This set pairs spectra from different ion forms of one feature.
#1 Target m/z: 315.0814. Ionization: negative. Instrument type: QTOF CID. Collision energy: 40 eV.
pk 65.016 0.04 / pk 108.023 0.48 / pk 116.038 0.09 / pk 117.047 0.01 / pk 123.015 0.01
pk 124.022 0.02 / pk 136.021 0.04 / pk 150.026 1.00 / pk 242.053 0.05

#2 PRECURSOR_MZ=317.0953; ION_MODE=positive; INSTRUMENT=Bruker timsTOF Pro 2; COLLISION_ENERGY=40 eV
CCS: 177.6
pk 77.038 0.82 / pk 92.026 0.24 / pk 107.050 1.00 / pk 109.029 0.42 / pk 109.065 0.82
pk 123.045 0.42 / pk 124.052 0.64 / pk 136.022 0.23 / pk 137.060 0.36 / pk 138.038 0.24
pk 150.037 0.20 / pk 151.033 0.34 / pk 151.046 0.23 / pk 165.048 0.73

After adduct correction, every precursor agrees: 316.0887 from 315.0814 as [M-H]-, 316.0880 from 317.0953 as [M+H]+.
FORMULA	C16H16N2O3S
FRAGMENTS	from the [M+H]+ precursor, 165.048 C8H9N2S+, 124.052 C7H8O2+, 109.065 C7H9O+, 107.050 C7H7O+, 77.038 C6H5+
SMILES	COc1ccc(OCC(=O)Nc2sc(C)c(C)c2C#N)cc1
NAME	N-(3-cyano-4,5-dimethylthiophen-2-yl)-2-(4-methoxyphenoxy)acetamide
